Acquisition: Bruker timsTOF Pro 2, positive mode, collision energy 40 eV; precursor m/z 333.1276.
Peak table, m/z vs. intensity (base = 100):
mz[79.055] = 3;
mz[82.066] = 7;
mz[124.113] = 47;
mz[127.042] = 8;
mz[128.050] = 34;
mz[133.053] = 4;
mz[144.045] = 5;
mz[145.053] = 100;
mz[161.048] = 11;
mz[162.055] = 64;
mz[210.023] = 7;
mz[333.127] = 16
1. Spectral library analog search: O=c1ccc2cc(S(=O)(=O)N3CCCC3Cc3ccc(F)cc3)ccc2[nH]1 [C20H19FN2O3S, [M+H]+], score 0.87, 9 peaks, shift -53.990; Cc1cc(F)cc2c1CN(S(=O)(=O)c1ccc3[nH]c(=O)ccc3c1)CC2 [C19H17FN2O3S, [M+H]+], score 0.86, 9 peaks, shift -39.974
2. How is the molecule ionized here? [M+H]+
3. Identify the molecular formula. C17H20N2O3S
4. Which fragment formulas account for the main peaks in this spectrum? 145.053 C9H7NO+; 128.050 C9H6N+; 124.113 C8H14N+
5. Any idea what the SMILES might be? O=c1ccc2cc(S(=O)(=O)N3CCC(C4CC4)CC3)ccc2[nH]1
